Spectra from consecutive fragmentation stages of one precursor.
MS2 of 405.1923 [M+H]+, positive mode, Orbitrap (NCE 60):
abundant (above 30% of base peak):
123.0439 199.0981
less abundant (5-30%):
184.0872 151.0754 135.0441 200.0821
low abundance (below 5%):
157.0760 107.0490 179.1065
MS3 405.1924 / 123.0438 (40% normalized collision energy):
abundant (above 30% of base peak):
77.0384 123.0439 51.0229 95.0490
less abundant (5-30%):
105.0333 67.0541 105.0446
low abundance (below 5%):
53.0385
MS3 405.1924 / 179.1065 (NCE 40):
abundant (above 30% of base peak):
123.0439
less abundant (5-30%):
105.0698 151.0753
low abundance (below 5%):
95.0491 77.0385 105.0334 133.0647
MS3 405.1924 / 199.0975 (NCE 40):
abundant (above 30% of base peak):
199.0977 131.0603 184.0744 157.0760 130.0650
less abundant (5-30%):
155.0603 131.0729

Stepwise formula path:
C23H25N4O3+, minus C12H10N4O gives C11H15O2+
C23H25N4O3+, minus C12H14O3 gives C11H11N4+
formula: C23H24N4O3
smiles: CCOc1ccc(Cc2nc(-c3cccc(-c4ccnn4C)c3)no2)cc1OCC
name: 5-[(3,4-DIETHOXYPHENYL)METHYL]-3-[3-(1-METHYL-1H-PYRAZOL-5-YL)PHENYL]-1,2,4-OXADIAZOLE
